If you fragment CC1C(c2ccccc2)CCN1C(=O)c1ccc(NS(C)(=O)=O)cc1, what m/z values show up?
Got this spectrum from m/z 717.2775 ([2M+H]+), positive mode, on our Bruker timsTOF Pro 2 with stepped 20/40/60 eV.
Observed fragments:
198.022 15 / 359.143 100
CCS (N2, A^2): 267.3
